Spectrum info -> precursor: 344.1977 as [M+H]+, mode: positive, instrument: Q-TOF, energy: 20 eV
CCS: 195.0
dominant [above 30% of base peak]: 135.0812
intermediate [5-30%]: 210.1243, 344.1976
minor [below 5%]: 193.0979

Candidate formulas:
C13H31Cl2N5O (-0.4 ppm), C19H25N3O3 (+2.4 ppm), C17H24F3N3O (+9.5 ppm); 39 CHNOPSFCl formulas within 10 ppm
What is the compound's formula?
C19H25N3O3
Groups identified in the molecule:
amide; methoxy; benzene ring; pyrimidine
What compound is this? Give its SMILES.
c1(C)ccc(CNC(=O)c2c(C)nc(C(C)(C)C)[nH]c2=O)cc1OC
Proper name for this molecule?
2-tert-butyl-N-[(3-methoxy-4-methylphenyl)methyl]-4-methyl-6-oxo-1,6-dihydropyrimidine-5-carboxamide
